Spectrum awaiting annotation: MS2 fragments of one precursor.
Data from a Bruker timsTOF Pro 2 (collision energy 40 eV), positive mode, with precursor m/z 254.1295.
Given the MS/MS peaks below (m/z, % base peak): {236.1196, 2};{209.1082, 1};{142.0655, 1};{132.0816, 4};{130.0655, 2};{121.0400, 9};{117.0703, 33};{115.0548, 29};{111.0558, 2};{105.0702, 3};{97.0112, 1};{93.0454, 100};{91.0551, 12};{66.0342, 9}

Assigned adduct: [M+H]+. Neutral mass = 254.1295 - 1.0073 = 253.1222 Da.
Filtering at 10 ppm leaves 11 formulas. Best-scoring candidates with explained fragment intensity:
C12H16FN3O2 -1.7 ppm, 93%
C15H15N3O +2.8 ppm, 94%
C8H12FN9 +8.9 ppm, 87%
Most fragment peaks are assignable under C15H15N3O, so it is kept (+2.8 ppm, RDBE 10).
Annotated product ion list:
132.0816 C9H10N+, loss of C6H6N2O
121.0400 C6H5N2O+, loss of C9H11N
117.0703 C9H9+, loss of C6H7N3O
115.0548 C9H7+, loss of C6H9N3O
105.0702 C8H9+, loss of C7H7N3O
93.0454 C5H5N2+, loss of C10H11NO
91.0551 C7H7+, loss of C8H9N3O; benzyl/tropylium
66.0342 C4H4N+, loss of C11H12N2O
Substructures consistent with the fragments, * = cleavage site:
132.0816 *N1CCc2ccccc2C1
121.0400 *C(=O)c1cnc(C)cn1
117.0703 *CCc1ccccc1C*
115.0548 *CCc1ccccc1C*
Solution: 2-(5-methylpyrazine-2-carbonyl)-1,2,3,4-tetrahydroisoquinoline (C15H15N3O), SMILES Cc1cnc(C(=O)N2CCc3ccccc3C2)cn1.
A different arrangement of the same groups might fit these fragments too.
